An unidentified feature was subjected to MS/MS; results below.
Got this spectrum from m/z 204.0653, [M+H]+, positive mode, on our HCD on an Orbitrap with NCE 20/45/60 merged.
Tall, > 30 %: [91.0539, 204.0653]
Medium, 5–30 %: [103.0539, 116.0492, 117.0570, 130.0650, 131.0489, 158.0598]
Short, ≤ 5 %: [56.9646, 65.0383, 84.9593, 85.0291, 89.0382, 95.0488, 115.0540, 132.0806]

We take [M+H]+, so the intact neutral weighs 204.0653 - 1.0073 = 203.0580 Da.
Even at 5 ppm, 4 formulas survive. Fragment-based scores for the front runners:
C9H11F2NS 0.0 ppm, 65%
C11H9NO3 -1.1 ppm, 97%
C6H10ClN5O +3.1 ppm, 3%
C5H10N5O2P +4.0 ppm, 28%
The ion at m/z 158.0598 discriminates the candidates: C11H9NO3 gives C10H8NO+, while C9H11F2NS offers no subformula.
Top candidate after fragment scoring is C11H9NO3 at -1.1 ppm with RDBE 8.
Fragment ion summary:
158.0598 C10H8NO+, loss of formic acid (or H2O + CO) (CH2O2)
130.0650 C9H8N+, loss of C2H2O3
91.0539 C7H7+, loss of C4H3NO3; benzyl/tropylium
Suggested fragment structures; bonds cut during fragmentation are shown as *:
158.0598 *c1ncc(Cc2ccccc2)o1
91.0539 *Cc1ccccc1
These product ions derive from O=C(O)c1ncc(Cc2ccccc2)o1, molecular formula C11H9NO3.
